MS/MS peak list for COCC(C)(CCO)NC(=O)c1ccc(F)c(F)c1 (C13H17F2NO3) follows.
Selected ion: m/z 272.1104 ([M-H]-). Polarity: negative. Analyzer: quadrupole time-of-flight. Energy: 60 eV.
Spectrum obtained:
+++ > 30 %: 93.014,113.022
++ 5–30 %: 73.009,136.019
CCS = 169.7
